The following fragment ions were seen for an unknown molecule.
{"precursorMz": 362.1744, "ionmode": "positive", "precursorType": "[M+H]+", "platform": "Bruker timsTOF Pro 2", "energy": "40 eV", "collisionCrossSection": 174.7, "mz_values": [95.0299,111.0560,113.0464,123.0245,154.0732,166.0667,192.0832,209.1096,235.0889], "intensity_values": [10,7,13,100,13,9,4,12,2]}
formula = C16H20FN7O2
smiles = CC(NC(=O)N1CCN(C(=O)c2cccc(F)c2)CC1)c1nnnn1C
